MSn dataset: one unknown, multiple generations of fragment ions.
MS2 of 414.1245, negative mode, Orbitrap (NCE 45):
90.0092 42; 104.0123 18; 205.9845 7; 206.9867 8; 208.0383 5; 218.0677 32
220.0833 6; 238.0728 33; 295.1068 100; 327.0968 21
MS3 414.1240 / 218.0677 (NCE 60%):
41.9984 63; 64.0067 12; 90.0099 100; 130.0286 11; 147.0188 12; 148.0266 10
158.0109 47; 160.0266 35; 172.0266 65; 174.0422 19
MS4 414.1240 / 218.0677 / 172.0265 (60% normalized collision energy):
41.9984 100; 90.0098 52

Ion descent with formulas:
C19H20N5O4S-, minus C10H12O2S gives C9H8N5O2-, minus C2H6O gives C7H2N5O-
Adduct	[M-H]-
Formula	C19H21N5O4S
Smiles	O=S(=O)(CC1CC1)c1ccc(C(=O)Nc2[nH]nc(N3CCOCC3)c2C#N)cc1
